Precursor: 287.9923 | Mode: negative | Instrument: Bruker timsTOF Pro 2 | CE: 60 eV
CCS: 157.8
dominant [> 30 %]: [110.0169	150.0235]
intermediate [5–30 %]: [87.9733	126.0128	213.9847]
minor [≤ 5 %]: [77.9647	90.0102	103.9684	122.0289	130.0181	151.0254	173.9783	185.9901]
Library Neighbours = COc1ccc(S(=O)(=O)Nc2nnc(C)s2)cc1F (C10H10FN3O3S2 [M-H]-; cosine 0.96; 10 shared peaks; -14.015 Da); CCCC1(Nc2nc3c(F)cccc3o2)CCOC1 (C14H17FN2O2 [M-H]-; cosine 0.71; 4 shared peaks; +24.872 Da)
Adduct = [M-H]-
Formula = C9H8FN3O3S2
Groups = methoxy; sulfonamide; benzene ring; aryl fluoride
Smiles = COc1ccc(S(=O)(=O)Nc2nncs2)c(F)c1
